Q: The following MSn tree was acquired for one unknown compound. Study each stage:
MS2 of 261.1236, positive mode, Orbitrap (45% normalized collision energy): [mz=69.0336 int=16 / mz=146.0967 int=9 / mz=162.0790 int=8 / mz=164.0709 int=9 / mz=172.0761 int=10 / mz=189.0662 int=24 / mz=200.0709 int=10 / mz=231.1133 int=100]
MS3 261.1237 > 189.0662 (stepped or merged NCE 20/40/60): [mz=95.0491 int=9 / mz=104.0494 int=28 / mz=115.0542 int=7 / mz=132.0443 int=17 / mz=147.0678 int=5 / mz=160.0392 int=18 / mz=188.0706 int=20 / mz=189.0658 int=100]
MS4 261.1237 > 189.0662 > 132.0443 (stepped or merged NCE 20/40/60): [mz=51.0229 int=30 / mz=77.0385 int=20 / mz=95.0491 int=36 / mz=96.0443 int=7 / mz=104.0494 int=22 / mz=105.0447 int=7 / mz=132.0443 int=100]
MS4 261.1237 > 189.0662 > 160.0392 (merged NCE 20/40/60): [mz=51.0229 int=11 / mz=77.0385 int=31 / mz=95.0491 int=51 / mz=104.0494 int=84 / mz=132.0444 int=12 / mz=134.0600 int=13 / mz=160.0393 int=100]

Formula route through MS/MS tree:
C14H17N2O3+ -(C4H8O)-> C10H9N2O2+ -(C2H3NO)-> C8H6NO+
C14H17N2O3+ -(C4H8O)-> C10H9N2O2+ -(CH3N)-> C9H6NO2+
ADDUCT	[M+H]+
FORMULA	C14H16N2O3
SMILES	CN1Cc2c(NC(=O)C3(C)COC3)cccc2C1=O
